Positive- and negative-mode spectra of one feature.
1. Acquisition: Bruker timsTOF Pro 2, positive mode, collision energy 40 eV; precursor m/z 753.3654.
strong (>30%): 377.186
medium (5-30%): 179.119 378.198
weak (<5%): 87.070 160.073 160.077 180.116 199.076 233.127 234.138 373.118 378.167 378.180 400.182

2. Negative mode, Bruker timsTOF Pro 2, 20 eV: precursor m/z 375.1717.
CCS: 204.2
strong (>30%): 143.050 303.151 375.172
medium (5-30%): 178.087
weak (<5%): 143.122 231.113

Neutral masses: 376.1791 from 753.3654 as [2M+H]+, 376.1790 from 375.1717 as [M-H]-.
- What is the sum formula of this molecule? C23H24N2O3
- Determine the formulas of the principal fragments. from the [2M+H]+ precursor, 377.186 C23H25N2O3+, 233.127 C13H17N2O2+, 179.119 C10H15N2O+
- Annotation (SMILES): CC(Oc1cccc2ccccc12)C(=O)Nc1ccc(CC(=O)N(C)C)cc1
